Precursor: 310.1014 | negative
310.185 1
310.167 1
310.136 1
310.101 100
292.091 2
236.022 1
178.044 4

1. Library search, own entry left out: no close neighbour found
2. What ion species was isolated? [M-H]-
3. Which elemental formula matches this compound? C17H17N3OS
4. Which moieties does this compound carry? amide; benzene ring; thiophene; pyrazole
5. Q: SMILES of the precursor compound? CCc1ccc(C(=O)Nc2cc(-c3ccn[nH]3)sc2C)cc1
6. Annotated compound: 4-ETHYL-N-[2-METHYL-5-(1H-PYRAZOL-5-YL)THIOPHEN-3-YL]BENZAMIDE
7. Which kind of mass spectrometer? Orbitrap ID-X
8. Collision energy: NCE 20%
